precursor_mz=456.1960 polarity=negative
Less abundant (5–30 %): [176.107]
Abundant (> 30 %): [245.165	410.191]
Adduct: [M+HCOO]-
Formula: C23H29N3O2S
Precursor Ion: C24H30N3O4S-
Fragments: 410.191 C23H28N3O2S-, 245.165 C15H21N2O-
Rdbe: 11
Groups: amide; urea; thioether; benzene ring; piperidine
Smiles: c1cc(C)ccc1CNC(=O)C1(C)CCCN(C(=O)Nc2cccc(SC)c2)C1
Name: 3-METHYL-N3-[(4-METHYLPHENYL)METHYL]-N1-[3-(METHYLSULFANYL)PHENYL]PIPERIDINE-1,3-DICARBOXAMIDE
Instrument: Orbitrap ID-X
Collision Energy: NCE 15/20/60 merged
